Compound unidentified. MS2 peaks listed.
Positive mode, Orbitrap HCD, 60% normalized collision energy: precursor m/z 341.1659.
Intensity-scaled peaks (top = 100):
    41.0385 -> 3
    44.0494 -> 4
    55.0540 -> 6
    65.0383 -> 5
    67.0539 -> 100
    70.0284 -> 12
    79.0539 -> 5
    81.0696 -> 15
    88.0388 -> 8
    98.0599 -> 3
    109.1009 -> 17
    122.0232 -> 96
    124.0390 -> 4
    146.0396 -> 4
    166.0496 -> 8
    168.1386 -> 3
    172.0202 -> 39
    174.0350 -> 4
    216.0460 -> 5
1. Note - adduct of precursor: [M+H]+
2. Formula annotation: C17H22F2N2O3
3. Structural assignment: O=C(c1ccc(OC(F)F)nc1)N1CCOC2(CCCCCC2)C1
